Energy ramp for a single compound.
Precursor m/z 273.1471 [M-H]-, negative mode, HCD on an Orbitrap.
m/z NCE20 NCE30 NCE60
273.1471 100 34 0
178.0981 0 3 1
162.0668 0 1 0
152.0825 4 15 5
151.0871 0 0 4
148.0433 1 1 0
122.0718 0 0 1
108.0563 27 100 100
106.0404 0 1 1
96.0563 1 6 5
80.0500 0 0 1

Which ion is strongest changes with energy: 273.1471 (C13H17N6O-) at the low end, 108.0563 (C5H6N3-) at the high end.
MolecularFormula: C13H18N6O. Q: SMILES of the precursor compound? COCc1nc(C)cc(N2CC(c3n[nH]c(C)n3)C2)n1.
